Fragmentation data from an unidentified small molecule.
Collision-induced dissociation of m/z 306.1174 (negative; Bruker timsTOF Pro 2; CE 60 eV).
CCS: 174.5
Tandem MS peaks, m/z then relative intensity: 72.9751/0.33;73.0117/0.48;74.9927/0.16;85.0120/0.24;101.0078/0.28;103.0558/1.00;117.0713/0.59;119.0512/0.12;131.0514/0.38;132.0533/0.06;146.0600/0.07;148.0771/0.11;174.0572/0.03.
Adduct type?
[M-H]-
Calc. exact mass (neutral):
307.1242
PRECURSOR_FORMULA:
C16H20NO3S-
For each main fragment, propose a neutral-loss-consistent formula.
131.0514 C9H7O-; 117.0713 C9H9-; 103.0558 C8H7-; 101.0078 C4H5OS-; 85.0120 C4H5S-; 74.9927 C2H3OS-; 73.0117 C3H5S-; 72.9751 C2HOS-
Suggest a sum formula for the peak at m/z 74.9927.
C2H3OS-
Loss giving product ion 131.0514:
C7H13NO2S
Best-fit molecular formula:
C16H21NO3S
Calculate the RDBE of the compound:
7
Functional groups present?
amide; alcohol; thioether; benzene ring
Structure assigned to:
3-hydroxy-N-{[(2R,3S)-2-phenyloxolan-3-yl]methyl}thiolane-3-carboxamide
Structure, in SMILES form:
C(NC(=O)C1(O)CCSC1)C1CCOC1c1ccccc1
